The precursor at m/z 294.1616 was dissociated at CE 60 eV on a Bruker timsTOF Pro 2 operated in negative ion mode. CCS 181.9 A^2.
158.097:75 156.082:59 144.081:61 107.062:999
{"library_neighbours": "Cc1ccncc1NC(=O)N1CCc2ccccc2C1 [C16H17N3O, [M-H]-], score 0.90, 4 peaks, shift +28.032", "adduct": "[M-H]-", "candidate_formulas": "C18H21N3O (+1.4 ppm), C10H25N5O3S (+3.6 ppm), C12H23F2N3O3 (-6.3 ppm); 15 CHNOPSFCl formulas within 10 ppm", "formula": "C18H21N3O", "fragments": "158.097 C11H12N-, 156.082 C11H10N-, 144.081 C10H10N-, 107.062 C6H7N2-", "smiles": "Cc1cc(NC(=O)N2CCc3cc(C)cc(C)c3C2)ccn1"}
